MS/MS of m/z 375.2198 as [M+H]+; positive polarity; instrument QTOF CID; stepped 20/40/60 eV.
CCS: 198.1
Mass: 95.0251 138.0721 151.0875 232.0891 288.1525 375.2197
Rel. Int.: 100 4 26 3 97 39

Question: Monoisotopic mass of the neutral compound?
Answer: 374.2118
Question: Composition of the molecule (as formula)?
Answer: C20H27FN4O2
Question: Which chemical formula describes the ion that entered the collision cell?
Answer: C20H28FN4O2+
Question: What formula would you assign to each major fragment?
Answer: 288.1525 C16H19FN3O+; 232.0891 C12H11FN3O+; 138.0721 C8H9FN+
Question: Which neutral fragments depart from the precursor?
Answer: C4H9NO (morpholine) to 288.1525
Question: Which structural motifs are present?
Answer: amide; tertiary amine; benzene ring; morpholine; pyrazole; aryl fluoride
Question: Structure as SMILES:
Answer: CC(C)(C)n1cc(C(=O)NCC(c2cccc(F)c2)N2CCOCC2)cn1
